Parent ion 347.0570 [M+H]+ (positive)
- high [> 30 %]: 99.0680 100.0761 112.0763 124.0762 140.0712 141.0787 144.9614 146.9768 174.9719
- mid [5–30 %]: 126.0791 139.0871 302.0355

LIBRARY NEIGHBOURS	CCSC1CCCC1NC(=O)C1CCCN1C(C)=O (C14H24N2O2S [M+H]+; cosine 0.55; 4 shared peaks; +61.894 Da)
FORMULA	C14H16Cl2N2O4
FRAGMENTS	174.9719 C7H5Cl2O+, 141.0787 C7H11NO2+, 112.0763 C6H10NO+
SMILES	NC(=O)C1(O)CCCN(C(=O)COc2ccc(Cl)c(Cl)c2)C1
INSTRUMENT	Bruker timsTOF Pro 2
COLLISION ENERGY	40 eV
